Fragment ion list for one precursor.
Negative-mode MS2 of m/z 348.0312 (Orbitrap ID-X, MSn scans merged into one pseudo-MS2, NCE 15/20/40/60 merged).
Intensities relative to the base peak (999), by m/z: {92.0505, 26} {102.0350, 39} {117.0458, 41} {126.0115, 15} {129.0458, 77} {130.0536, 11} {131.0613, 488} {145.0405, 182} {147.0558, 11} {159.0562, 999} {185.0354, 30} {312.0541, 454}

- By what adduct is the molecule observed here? [M+Cl]-
- Monoisotopic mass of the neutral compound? 313.0618
- Which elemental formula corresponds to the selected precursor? C16H12Cl2N3O2-
- Fragment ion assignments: 312.0541 C16H11ClN3O2-; 159.0562 C9H7N2O-; 145.0405 C8H5N2O-; 131.0613 C8H7N2-; 129.0458 C8H5N2-
- What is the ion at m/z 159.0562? C9H7N2O-
- Which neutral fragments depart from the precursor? ClH (hydrogen chloride) to 312.0541
- What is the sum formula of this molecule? C16H12ClN3O2
- Unsaturation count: 12
- Structural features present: amide, benzene ring, aryl chloride
- Proposed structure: c1ccc2c(c1)ncc(=O)n2CC(=O)Nc1ccc(Cl)cc1
